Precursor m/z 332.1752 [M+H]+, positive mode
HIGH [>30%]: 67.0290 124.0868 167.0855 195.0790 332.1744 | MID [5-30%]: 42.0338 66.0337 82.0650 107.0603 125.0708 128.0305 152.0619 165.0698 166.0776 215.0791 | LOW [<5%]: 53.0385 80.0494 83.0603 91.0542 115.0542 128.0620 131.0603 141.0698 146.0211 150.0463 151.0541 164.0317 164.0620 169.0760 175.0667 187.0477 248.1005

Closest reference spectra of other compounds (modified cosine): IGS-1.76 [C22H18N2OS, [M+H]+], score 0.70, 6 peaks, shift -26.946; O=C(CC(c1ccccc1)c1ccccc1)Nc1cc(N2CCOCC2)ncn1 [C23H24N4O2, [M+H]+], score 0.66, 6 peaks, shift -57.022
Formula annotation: C21H21N3O
Main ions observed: 167.0855 C13H11+, 165.0698 C13H9+, 124.0868 C6H10N3+, 107.0603 C6H7N2+, 42.0338 C2H4N+
In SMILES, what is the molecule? C(=O)(CC(c1ccccc1)c1ccccc1)Nc1nc(C)cc(C)n1
Which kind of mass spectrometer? Orbitrap ID-X, MSn scans merged into one pseudo-MS2
Energy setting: NCE 20/30/40/45/60 merged
